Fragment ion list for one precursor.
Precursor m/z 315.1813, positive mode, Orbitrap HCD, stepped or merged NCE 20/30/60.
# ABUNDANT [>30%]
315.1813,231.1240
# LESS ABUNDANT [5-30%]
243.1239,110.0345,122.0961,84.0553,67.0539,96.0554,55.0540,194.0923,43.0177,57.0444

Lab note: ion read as [M+H]+, so M = 315.1813 - 1.0073 = 314.1740 Da.
16 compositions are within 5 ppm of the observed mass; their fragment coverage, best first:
C17H22N4O2 -0.8 ppm, 100%
C10H19FN10O +4.1 ppm, 95%
C12H23ClN8 +1.9 ppm, 82%
C8H24FN8O2P -1.2 ppm, 77%
C9H24ClFN8O -1.7 ppm, 62%
Under C17H22N4O2, m/z 194.0923 reads as C9H12N3O2+; under C10H19FN10O it has no valid formula.
Taking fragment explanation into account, C17H22N4O2 ranks highest (-0.8 ppm; RDBE 9).
Formulas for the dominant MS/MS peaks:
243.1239 C13H15N4O+, loss of C4H8O
231.1240 C12H15N4O+, loss of C5H8O
194.0923 C9H12N3O2+, loss of C8H11N
122.0961 C8H12N+, loss of C9H11N3O2
110.0345 C4H4N3O+, loss of C13H19NO
96.0554 C4H6N3+, loss of C13H17NO2
84.0553 C3H6N3+, loss of C14H17NO2
67.0539 C5H7+, loss of C12H16N4O2
55.0540 C4H7+, loss of C13H16N4O2
Likely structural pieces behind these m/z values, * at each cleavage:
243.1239 *C(*)n1cc(NC(=O)Nc2ccc(C)c(C)c2)cn1
231.1240 *n1cc(NC(=O)Nc2ccc(C)c(C)c2)cn1
194.0923 *C(=O)Nc1cnn(C2CCOCC2)c1
122.0961 *Nc1ccc(C)c(C)c1
Formula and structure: C17H22N4O2; Cc1ccc(NC(=O)Nc2cnn(C3CCOCC3)c2)cc1C
